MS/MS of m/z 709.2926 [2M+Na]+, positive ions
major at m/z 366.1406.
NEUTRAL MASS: 343.1508
FORMULA: C16H20F3N3O2
RDBE: 7
INSTRUMENT: Bruker timsTOF Pro 2
COLLISION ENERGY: stepped 20/40/60 eV
CCS: 246.8
